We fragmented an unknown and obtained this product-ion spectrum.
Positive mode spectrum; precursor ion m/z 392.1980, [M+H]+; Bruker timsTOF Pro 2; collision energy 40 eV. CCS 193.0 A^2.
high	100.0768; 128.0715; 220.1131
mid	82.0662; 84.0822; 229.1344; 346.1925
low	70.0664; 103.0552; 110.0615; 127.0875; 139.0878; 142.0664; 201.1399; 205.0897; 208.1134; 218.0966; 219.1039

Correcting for [M+H]+, the parent compound comes out at 392.1980 - 1.0073 = 391.1907 Da.
Candidates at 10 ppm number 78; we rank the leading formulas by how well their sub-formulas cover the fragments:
C23H25N3O3 +2.9 ppm, 100%
C14H27FN7O3P +2.6 ppm, 99%
C14H30N7O2PS -3.1 ppm, 99%
With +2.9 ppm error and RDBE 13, C23H25N3O3 fits the fragments better than the alternatives.
Product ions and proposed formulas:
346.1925 C22H24N3O+, loss of formic acid (or H2O + CO) (CH2O2)
229.1344 C14H17N2O+, loss of C9H9NO2
220.1131 C16H14N+, loss of C7H12N2O3
128.0715 C6H10NO2+, loss of C17H16N2O
100.0768 C5H10NO+, loss of C18H16N2O2
Putative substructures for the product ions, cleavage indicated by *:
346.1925 *C1CCCN1CC(=O)NCC(c1ccccc1)c1c[nH]c2ccccc12
229.1344 *C(CNC(=O)CN1CCCC1*)c1ccccc1
220.1131 *CC(c1ccccc1)c1c[nH]c2ccccc12
128.0715 *CN1CCCC1C(=O)O
Verdict: (2R)-1-({[2-(1H-indol-3-yl)-2-phenylethyl]carbamoyl}methyl)pyrrolidine-2-carboxylic acid, formula C23H25N3O3, SMILES O=C(CN1CCCC1C(=O)O)NCC(c1ccccc1)c1c[nH]c2ccccc12.
